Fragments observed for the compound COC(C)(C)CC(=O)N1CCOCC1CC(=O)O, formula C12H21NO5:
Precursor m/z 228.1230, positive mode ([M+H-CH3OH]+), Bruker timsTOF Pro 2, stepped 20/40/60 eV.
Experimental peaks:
≤ 5 % | 210.114 [C11H16NO3+]	228.124 [C11H18NO4+]
5–30 % | 130.050 [C5H8NO3+]	168.102 [C9H14NO2+]
> 30 % | 83.050 [C5H7O+]	86.060 [C4H8NO+]	146.081 [C6H12NO3+]
